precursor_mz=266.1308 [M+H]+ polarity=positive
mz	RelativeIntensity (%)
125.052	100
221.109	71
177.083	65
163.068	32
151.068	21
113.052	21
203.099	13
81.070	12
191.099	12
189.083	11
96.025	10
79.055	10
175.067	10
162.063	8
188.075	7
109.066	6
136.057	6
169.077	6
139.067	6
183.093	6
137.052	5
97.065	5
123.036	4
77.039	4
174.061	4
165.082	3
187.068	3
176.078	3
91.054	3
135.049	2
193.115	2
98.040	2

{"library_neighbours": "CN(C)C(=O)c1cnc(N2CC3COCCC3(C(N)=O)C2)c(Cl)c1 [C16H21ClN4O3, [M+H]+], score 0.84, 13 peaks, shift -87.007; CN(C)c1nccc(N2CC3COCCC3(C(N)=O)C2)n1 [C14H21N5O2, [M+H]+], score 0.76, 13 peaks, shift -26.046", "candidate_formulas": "C13H16FN3O2 (+3.3 ppm), C8H17ClFN7 (+6.5 ppm), C16H15N3O (+7.6 ppm), C8H16F5N3O (+8.2 ppm); 11 CHNOPSFCl formulas within 10 ppm", "formula": "C13H16FN3O2", "fragments": "221.109 C12H14FN2O+; 203.099 C12H12FN2+; 177.083 C10H10FN2+; 163.068 C9H8FN2+; 151.068 C8H8FN2+; 125.052 C6H6FN2+; 113.052 C5H6FN2+; 81.070 C6H9+", "groups": "amide; pyridine; pyrrolidine; aryl fluoride", "smiles": "C1OCCC2(C(N)=O)CN(c3ncccc3F)CC12", "name": "(3aR,7aR)-2-(3-fluoropyridin-2-yl)-octahydropyrano[3,4-c]pyrrole-7a-carboxamide", "instrument": "Bruker timsTOF Pro 2", "collision_energy": "40 eV"}
